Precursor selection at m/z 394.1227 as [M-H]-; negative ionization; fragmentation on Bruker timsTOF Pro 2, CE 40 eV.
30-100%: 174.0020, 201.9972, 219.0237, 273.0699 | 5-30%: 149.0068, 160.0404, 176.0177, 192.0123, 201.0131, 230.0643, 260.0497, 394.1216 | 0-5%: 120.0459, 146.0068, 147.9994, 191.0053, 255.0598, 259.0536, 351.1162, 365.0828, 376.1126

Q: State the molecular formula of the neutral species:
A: C21H21N3O3S
Q: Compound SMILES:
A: CCC(C)(NC(=O)c1ccccc1)c1nc(-c2ccc(O)c(C(N)=O)c2)cs1
